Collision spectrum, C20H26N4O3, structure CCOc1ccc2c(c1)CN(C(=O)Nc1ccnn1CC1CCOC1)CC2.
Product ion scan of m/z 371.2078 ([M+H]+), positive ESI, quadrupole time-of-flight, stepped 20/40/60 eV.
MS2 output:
# Peak m/z | Relative intensity [%] | label
105.071 | 3 | C8H9+
110.036 | 4 | C4H4N3O+
121.066 | 2 | C8H9O+
122.036 | 4 | C5H4N3O+
130.066 | 3 | C9H8N+
133.066 | 3 | C9H9O+
149.096 | 2 | C10H13O+
158.061 | 8 | C10H8NO+
176.073 | 10 | C10H10NO2+
178.124 | 10 | C11H16NO+
194.094 | 100 | C9H12N3O2+
204.103 | 16 | C12H14NO2+
371.209 | 54 | C20H27N4O3+
Ion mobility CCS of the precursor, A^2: 197.0
